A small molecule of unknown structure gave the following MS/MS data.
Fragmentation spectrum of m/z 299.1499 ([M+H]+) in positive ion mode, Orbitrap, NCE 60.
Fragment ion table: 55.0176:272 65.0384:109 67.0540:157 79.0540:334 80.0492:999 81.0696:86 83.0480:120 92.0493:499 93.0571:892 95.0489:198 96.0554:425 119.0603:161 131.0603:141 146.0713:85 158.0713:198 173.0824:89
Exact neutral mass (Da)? 298.1430
Formula, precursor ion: C16H19N4O2+
Fragment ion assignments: 96.0554 C4H6N3+, 93.0571 C6H7N+, 92.0493 C6H6N+, 80.0492 C5H6N+, 79.0540 C6H7+
m/z 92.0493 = C6H6N+
Neutral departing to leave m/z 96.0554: C12H13NO2
What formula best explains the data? C16H18N4O2
rdbe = 10
What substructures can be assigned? amide, pyridine, pyrazole
Predicted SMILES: O=C(Nc1cnn(Cc2ccncc2)c1)C1CC12CCOC2
